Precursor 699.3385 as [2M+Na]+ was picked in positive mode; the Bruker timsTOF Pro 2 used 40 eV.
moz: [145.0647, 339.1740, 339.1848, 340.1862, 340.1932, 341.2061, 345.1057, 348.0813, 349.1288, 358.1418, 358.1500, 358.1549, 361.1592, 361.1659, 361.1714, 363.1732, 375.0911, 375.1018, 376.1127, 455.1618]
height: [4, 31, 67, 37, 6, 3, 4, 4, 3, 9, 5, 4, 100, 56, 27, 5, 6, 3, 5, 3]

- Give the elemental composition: C19H22N4O2
- SMILES: CN(C)C(=O)N1CCN(C(=O)c2cncc(-c3ccccc3)c2)CC1
